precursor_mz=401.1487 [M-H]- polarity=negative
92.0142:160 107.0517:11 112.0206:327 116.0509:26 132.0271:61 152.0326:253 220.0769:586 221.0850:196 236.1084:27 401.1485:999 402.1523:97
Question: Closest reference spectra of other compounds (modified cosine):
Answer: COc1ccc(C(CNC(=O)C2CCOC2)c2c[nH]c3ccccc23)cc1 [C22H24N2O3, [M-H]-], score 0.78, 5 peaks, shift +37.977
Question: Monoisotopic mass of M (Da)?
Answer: 402.1555
Question: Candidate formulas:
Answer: C22H21F3N2O2 (+1.2 ppm), C19H22F4N2O3 (-1.7 ppm), C12H22F4N8OS (-3.4 ppm); 137 CHNOPSFCl formulas within 10 ppm
Question: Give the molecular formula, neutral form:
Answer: C22H21F3N2O2
Question: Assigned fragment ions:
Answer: 221.0850 C15H11NO-, 220.0769 C15H10NO-, 152.0326 C5H5F3NO-, 132.0271 C5H4F2NO-, 112.0206 C5H3FNO-
Question: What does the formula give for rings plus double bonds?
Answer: 12
Question: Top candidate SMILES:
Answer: COc1ccc(C(CNC(=O)C2CC2C(F)(F)F)c2c[nH]c3ccccc23)cc1
Question: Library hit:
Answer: (1R,2R)-N-[2-(1H-indol-3-yl)-2-(4-methoxyphenyl)ethyl]-2-(trifluoromethyl)cyclopropane-1-carboxamide
Question: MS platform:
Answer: Bruker timsTOF Pro 2
Question: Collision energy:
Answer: 20/40/60 eV combined
Question: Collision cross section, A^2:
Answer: 198.6
